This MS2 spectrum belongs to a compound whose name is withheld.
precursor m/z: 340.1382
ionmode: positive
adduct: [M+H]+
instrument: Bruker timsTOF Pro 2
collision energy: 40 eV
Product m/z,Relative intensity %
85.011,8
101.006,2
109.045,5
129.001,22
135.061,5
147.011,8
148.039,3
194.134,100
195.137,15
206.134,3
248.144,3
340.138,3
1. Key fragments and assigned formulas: 248.144 C15H19FNO+, 194.134 C12H17FN+, 147.011 C5H7O3S+, 135.061 C9H8F+, 129.001 C5H5O2S+, 109.045 C7H6F+, 85.011 C4H5S+
2. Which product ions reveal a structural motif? 109.045 = fluorobenzyl
3. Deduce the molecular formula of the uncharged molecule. C17H22FNO3S
4. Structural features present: amide, benzene ring, piperidine, aryl fluoride
5. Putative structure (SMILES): O=C(C1CCS(=O)(=O)C1)N1CCC(Cc2cccc(F)c2)CC1
